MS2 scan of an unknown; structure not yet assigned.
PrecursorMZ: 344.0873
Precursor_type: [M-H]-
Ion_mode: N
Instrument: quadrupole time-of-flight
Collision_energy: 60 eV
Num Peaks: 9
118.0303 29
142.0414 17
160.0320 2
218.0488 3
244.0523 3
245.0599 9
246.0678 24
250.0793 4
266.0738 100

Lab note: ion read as [M-H]-, so M = 344.0873 + 1.0073 = 345.0946 Da.
Note: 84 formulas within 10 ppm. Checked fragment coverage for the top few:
C17H16FN3O2S -0.4 ppm, 100%
C15H10F3N7 -1.2 ppm, 100%
C10H16FN9S2 -2.4 ppm, 100%
C20H15N3OS +2.9 ppm, 100%
C12H11N9O4 +3.4 ppm, 100%
Spectrum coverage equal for C17H16FN3O2S and C15H10F3N7. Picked C17H16FN3O2S, -0.4 ppm, RDBE 11.
Formulas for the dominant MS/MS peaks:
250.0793 C15H9FN3-, loss of C2H6O2S
142.0414 C8H4N3-, loss of C9H11FO2S
Suggested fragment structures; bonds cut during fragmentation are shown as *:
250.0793 *c1ccc(C(*)Nc2ncnc3c(F)cccc23)cc1
142.0414 *Nc1ncnc2c(*)cccc12
So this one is 8-fluoro-N-[1-(4-methanesulfonylphenyl)ethyl]quinazolin-4-amine, C17H16FN3O2S, with SMILES CC(Nc1ncnc2c(F)cccc12)c1ccc(S(C)(=O)=O)cc1.
Closely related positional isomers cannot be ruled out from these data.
